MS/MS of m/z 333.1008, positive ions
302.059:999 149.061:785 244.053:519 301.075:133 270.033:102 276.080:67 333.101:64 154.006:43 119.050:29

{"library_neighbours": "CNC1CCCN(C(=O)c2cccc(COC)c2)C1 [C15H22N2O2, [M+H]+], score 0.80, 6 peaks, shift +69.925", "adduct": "[M+H]+", "candidate_formulas": "C16H9FN8 (+0.3 ppm), C17H17ClN2O3 (+2.3 ppm), C9H22FN4O2PS2 (+8.9 ppm), C14H18ClF5O (-9.4 ppm); 83 CHNOPSFCl formulas within 10 ppm", "formula": "C17H17ClN2O3", "groups": "ester, amide, methoxy, aniline nitrogen, benzene ring, aryl chloride", "smiles": "CNC(=O)c1cc(Cl)ccc1NCc1cccc(C(=O)OC)c1", "name": "methyl 3-({[4-chloro-2-(methylcarbamoyl)phenyl]amino}methyl)benzoate", "instrument": "Bruker timsTOF Pro 2", "collision_energy": "20 eV", "ccs": "175.3"}
